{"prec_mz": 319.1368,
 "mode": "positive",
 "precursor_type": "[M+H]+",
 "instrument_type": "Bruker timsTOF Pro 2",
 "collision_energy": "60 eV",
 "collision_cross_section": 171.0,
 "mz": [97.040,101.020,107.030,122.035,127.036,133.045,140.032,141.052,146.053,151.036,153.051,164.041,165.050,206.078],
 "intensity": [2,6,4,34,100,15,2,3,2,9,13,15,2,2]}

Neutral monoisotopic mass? 318.1292
What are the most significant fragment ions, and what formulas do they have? 153.051 C9H7F2+; 151.036 C9H5F2+; 133.045 C9H6F+; 127.036 C7H5F2+; 122.035 C5H4N3O+; 107.030 C7H4F+
Proposed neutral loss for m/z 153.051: C7H10N4O
Give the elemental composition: C16H16F2N4O
Functional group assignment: urea, benzene ring, piperidine, aryl fluoride
Which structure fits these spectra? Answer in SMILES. O=C(Nc1ccnnc1)N1CCCC(c2ccc(F)c(F)c2)C1
